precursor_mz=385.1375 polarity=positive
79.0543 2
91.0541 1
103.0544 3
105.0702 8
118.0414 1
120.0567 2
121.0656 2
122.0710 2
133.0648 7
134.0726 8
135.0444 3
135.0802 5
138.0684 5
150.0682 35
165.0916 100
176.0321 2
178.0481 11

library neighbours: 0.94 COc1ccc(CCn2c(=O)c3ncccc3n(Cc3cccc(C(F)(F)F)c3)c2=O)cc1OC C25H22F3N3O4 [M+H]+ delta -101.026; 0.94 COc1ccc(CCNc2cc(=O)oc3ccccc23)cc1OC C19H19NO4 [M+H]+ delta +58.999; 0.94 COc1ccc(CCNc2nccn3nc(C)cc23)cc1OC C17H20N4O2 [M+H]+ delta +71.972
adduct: [M+H]+
neutral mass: 384.1297
formula: C18H19F3N2O4
precursor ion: C18H20F3N2O4+
fragments: 178.0481 C7H7F3NO+, 135.0802 C9H11O+, 134.0726 C9H10O+, 133.0648 C9H9O+, 105.0702 C8H9+
smiles: COc1ccc(CCNC(=O)Nc2ccc(OC(F)(F)F)cc2)cc1OC
instrument: Bruker timsTOF Pro 2
collision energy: 40 eV
ccs: 188.0
